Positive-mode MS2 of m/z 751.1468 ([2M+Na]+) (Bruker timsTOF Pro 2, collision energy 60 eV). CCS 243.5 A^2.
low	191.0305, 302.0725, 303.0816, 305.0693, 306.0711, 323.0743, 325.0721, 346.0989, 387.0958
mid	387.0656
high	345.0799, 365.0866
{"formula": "C16H11F3N4O3", "smiles": "Cn1c(=O)[nH]c(=O)c2nc(C=Cc3cccc(C(F)(F)F)c3)c(O)nc21"}
